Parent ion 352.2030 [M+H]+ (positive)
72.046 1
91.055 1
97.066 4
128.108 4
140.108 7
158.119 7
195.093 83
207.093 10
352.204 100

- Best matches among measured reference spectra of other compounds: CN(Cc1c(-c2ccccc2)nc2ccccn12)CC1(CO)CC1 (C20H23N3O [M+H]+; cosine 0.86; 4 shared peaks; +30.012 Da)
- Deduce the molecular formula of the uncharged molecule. C21H25N3O2
- Compute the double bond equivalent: 11
- What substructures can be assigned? alcohol; tertiary amine; benzene ring; pyridine; imidazole
- Structure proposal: CN(Cc1c(-c2ccccc2)nc2ccccn12)CC1(O)CCOCC1
- Instrument: Bruker timsTOF Pro 2
- Which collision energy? 20/40/60 eV combined
- CCS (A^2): 185.6
